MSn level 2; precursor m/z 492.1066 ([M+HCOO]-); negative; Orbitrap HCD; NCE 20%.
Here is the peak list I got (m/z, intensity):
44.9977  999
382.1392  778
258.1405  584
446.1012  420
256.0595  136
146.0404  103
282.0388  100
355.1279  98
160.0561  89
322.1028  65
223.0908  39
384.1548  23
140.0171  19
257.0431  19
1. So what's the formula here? C21H22FN3O3S2
2. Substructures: amide, sulfonamide, benzene ring, thiophene, aryl fluoride
3. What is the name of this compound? 1-{4-[5-(4-FLUOROPHENYL)-4-METHYL-1,1-DIOXIDO-3-ISOTHIAZOLYL]-1,4-DIAZEPAN-1-YL}-2-(3-THIENYL)ETHANONE
4. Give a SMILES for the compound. CC1=C(c2ccc(F)cc2)S(=O)(=O)N=C1N1CCCN(C(=O)Cc2ccsc2)CC1
